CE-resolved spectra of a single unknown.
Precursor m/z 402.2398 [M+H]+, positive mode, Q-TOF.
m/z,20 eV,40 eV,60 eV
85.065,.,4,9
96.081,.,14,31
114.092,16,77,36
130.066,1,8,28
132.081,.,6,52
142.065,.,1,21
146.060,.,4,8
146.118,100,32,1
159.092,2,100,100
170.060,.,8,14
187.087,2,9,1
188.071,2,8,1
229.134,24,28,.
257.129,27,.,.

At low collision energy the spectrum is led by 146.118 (C7H16NO2+); at high energy, 159.092 (C10H11N2+) takes over.
FRAGMENTS	257.129 C15H17N2O2+; 229.134 C14H17N2O+; 170.060 C11H8NO+; 159.092 C10H11N2+; 146.118 C7H16NO2+; 142.065 C10H8N+; 132.081 C9H10N+; 130.066 C9H8N+
FORMULA	C22H31N3O4
SMILES	COC1(CO)CCN(C(=O)C(Cc2c[nH]c3ccccc23)NC(=O)C(C)C)CC1
